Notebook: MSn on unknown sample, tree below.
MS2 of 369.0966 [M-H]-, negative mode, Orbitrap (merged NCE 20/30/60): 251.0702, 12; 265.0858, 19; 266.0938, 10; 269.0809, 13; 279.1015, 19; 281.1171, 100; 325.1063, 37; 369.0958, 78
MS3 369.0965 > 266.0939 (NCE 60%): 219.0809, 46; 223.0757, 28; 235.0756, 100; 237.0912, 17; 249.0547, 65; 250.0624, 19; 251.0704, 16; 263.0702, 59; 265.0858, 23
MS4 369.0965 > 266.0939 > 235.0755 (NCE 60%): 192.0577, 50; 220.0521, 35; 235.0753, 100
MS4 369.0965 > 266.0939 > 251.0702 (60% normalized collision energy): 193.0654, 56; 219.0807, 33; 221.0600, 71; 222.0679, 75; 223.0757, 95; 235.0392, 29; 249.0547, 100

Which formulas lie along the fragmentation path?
C20H17O7- -(C3H3O4)-> C17H14O3- -(CH3O)-> C16H11O2-
C20H17O7- -(C3H3O4)-> C17H14O3- -(CH3)-> C16H11O3-
What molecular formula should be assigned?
C20H18O7
What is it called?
aspergillusidone A
Candidate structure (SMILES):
CC=C(C)c1c2c(c(C)c(O)c1C(=O)O)OC(=O)c1c(C)cc(O)cc1O2
